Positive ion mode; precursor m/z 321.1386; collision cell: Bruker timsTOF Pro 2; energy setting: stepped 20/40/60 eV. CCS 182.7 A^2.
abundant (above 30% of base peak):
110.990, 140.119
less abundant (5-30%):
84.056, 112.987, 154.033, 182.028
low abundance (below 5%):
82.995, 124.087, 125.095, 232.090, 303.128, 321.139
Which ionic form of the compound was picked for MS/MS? [M+H]+
Neutral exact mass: 320.1307
Candidate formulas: C23H16N2 (-0.1 ppm), C15H26ClO3P (+1.6 ppm), C15H20N4O2S (+2.0 ppm), C12H22Cl2N6 (+9.4 ppm); 47 CHNOPSFCl formulas within 10 ppm
Anyone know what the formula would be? C15H20N4O2S
Composition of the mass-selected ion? C15H21N4O2S+
Assigned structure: CC(NC(=O)c1cccs1)C(=O)Nc1cc(C(C)(C)C)n[nH]1
Can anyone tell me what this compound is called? N-(3-tert-butyl-1H-pyrazol-5-yl)-2-[(thiophen-2-yl)formamido]propanamide
